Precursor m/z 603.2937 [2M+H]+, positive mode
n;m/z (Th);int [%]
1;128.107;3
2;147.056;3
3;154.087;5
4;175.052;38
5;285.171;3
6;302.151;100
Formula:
C16H19N3O3
Substructures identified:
amide, benzene ring, morpholine, imidazole
Write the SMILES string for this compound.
c1(=O)[nH]c2ccc(C(=O)N3CCOC4CCCC43)cc2n1C
Instrument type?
Bruker timsTOF Pro 2
Which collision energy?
40 eV
Collision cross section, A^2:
244.4
